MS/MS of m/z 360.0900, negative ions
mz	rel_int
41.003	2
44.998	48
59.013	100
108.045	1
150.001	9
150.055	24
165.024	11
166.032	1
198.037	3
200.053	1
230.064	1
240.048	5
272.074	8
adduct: [M+HCOO]-
neutral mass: 315.0929
formula: C17H17NO3S
name: 2-{[4-(acetylamino)phenyl]sulfanyl}benzyl acetate
smiles: CC(=O)Nc1ccc(Sc2ccccc2COC(C)=O)cc1
instrument: Orbitrap ID-X
collision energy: NCE 60
